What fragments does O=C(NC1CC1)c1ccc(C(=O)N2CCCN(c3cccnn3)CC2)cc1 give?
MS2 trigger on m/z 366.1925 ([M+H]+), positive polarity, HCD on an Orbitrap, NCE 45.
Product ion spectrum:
+ (below 5%) | 104.0258, 115.0542, 122.0712, 132.0206, 132.0807, 133.0647, 163.0979, 214.0864, 245.1288
++ (5-30%) | 105.0334, 134.0712, 136.0869, 281.1400, 327.1452
+++ (above 30% of base peak) | 160.0757, 188.0707
